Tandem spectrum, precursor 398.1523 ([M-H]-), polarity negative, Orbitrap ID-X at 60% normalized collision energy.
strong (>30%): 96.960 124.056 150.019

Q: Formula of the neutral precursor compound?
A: C21H22FN3O4
Q: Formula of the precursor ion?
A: C21H21FN3O4-
Q: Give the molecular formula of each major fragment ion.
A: 150.019 C7H4NO3-, 124.056 C7H7FN-
Q: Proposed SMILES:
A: c1cc2c(cc1NC(=O)C(=O)N1CCN(c3ccc(F)cc3)CC1)OC(C)(C)O2
